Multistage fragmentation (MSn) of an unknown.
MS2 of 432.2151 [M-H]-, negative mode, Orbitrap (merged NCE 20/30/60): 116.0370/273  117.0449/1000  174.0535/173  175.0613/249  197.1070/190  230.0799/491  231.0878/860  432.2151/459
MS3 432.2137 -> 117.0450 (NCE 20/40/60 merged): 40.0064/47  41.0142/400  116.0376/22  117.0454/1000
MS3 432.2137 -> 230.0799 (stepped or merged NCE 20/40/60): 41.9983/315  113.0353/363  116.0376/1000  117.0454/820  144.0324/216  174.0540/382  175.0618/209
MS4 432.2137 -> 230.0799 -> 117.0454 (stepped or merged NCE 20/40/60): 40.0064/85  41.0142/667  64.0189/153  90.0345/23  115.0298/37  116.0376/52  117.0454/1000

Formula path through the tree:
C23H26N7O2- -(C16H21N5O2)-> C7H5N2-
1. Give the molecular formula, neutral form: C23H27N7O2
2. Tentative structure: CCC(=O)NNC(=O)c1ccc(-n2nnnc2C2(Nc3ccccc3)CCCCC2)cc1
